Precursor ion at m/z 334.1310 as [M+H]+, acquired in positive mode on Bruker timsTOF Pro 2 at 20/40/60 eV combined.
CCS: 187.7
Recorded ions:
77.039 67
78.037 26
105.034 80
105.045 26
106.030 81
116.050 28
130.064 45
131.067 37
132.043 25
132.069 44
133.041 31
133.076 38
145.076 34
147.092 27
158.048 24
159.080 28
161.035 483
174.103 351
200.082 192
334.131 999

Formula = C18H15N5O2
Smiles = Cn1nccc1-c1cccc(NC(=O)c2cc(-c3ccco3)[nH]n2)c1
